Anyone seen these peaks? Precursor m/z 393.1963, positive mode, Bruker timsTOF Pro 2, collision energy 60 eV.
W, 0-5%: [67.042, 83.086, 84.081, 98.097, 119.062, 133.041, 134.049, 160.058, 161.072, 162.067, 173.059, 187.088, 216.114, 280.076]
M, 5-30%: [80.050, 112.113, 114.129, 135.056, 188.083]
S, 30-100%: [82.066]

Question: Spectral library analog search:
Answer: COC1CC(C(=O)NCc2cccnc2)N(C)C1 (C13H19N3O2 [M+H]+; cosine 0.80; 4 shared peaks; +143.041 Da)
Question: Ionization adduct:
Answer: [M+H]+
Question: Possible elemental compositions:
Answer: C21H29ClF4 (-0.9 ppm), C19H28N4O3S (+2.1 ppm), C16H32ClF3N2OS (+3.6 ppm), C23H30ClFO2 (-7.2 ppm), C16H24N8O4 (-7.7 ppm); 85 CHNOPSFCl formulas within 10 ppm
Question: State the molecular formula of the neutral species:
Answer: C19H28N4O3S
Question: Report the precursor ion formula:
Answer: C19H29N4O3S+
Question: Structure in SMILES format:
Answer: CC1CC(C)CN(S(=O)(=O)N2CCC(n3c(=O)[nH]c4ccccc43)CC2)C1
